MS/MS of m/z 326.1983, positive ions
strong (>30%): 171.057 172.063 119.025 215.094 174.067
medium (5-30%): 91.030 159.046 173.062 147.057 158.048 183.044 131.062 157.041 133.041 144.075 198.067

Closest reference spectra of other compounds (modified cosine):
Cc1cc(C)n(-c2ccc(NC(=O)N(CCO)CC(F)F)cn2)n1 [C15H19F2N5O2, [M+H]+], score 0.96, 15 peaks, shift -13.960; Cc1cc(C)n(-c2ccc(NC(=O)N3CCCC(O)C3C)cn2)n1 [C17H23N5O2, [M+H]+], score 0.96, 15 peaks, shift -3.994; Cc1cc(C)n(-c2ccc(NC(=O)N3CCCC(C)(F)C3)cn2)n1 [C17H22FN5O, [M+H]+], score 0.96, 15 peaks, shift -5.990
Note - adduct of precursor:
[M+H]+
State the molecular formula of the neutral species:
C18H23N5O
Determine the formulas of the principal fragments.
215.094 C11H11N4O+, 198.067 C11H8N3O+, 183.044 C10H5N3O+, 171.057 C10H7N2O+, 147.057 C8H7N2O+, 133.041 C7H5N2O+, 119.025 C6H3N2O+, 91.030 C5H3N2+
What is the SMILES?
Cc1cc(C)n(-c2ccc(NC(=O)N3CC4C(C3)C4(C)C)cn2)n1
MS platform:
Bruker timsTOF Pro 2
Which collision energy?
60 eV
Collision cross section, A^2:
188.0
